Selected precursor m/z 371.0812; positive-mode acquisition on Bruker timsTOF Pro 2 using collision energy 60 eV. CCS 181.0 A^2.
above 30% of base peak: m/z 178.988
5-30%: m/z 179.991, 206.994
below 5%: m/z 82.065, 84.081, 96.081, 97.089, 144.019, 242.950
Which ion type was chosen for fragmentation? [M+H]+
Theoretical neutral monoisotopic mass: 370.0730
Q: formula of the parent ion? C14H19ClF3N2O2S+
Determine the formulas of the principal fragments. 242.950 C7H3ClF3O2S+; 178.988 C7H3ClF3+; 96.081 C6H10N+; 82.065 C5H8N+
Which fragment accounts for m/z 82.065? C5H8N+
Proposed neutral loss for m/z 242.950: C7H16N2
Diagnostic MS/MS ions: 84.081 = tetrahydropyridinium (piperidine type)
What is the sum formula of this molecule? C14H18ClF3N2O2S
Double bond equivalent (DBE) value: 5
Functional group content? secondary amine, sulfonamide, benzene ring, piperidine, trifluoromethyl, aryl chloride
Predicted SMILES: N1(S(=O)(=O)c2ccc(Cl)c(C(F)(F)F)c2)CCC(CNC)CC1
